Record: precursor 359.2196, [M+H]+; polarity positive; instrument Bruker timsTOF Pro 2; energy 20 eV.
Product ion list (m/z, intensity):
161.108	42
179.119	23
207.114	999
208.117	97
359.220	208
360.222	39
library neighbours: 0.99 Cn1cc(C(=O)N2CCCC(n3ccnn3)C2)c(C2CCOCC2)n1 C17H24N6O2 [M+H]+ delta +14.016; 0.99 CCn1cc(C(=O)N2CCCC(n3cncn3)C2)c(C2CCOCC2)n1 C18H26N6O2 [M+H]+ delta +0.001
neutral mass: 358.2117
candidate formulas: C18H26N6O2 (+1.7 ppm), C16H31N4O3P (-2.9 ppm), C13H27ClN10 (+4.1 ppm), C20H35ClOS (+7.3 ppm); 41 CHNOPSFCl formulas within 10 ppm
formula: C18H26N6O2
fragments: 207.114 C11H15N2O2+, 161.108 C10H13N2+
name: 1-[1-ethyl-3-(oxan-4-yl)-1H-pyrazole-4-carbonyl]-3-(1H-1,2,3-triazol-1-yl)piperidine
smiles: CCn1cc(C(=O)N2CCCC(n3ccnn3)C2)c(C2CCOCC2)n1
